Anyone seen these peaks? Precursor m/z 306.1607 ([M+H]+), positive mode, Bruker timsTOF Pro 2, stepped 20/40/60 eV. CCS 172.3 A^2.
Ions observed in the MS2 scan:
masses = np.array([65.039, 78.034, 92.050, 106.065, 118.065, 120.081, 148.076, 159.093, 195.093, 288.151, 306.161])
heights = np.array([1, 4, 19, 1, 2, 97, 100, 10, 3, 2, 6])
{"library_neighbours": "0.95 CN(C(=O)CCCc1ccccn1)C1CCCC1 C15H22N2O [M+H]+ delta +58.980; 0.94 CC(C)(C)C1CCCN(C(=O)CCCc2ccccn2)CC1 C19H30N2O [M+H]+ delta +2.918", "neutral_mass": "305.1528", "formula": "C19H19N3O", "fragments": "148.076 C9H10NO+, 120.081 C8H10N+, 92.050 C6H6N+", "rdbe": "12", "groups": "amide, benzene ring, pyridine", "smiles": "C(CC(=O)Nc1cccc2ccc(C)nc12)Cc1ccccn1"}
